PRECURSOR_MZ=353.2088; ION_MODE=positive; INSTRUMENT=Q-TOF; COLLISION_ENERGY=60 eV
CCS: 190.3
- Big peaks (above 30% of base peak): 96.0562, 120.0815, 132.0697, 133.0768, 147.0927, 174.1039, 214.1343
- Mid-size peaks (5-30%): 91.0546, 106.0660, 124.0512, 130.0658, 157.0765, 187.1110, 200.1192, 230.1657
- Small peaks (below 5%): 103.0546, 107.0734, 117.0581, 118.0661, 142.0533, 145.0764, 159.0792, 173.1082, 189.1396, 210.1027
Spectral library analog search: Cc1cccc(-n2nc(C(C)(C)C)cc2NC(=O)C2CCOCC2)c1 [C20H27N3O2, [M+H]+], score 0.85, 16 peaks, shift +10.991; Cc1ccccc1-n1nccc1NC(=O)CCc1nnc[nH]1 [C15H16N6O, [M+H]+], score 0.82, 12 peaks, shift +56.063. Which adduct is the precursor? [M+H]+. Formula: C19H24N6O. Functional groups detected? amide; benzene ring; pyrazole. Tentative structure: Cc1cccc(-n2nc(C(C)(C)C)cc2NC(=O)CCc2nnc[nH]2)c1.
